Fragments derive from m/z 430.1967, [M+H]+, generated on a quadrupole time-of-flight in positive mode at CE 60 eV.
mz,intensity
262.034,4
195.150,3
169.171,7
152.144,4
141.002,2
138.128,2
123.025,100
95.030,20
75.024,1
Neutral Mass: 429.1886
Formula: C23H28FN3O2S
Rdbe: 11
Name: 3-fluoro-N-{4-methyl-5-[3-(1-methylpiperidin-4-yl)pyrrolidine-1-carbonyl]thiophen-2-yl}benzamide
Smiles: Cc1cc(NC(=O)c2cccc(F)c2)sc1C(=O)N1CCC(C2CCN(C)CC2)C1
